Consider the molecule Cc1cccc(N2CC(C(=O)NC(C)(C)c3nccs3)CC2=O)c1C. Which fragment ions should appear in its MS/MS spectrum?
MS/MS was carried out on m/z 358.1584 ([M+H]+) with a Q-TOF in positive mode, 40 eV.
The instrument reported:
dominant (30-100%): 126.038 | intermediate (5-30%): 134.097 | minor (0-5%): 98.007 188.108
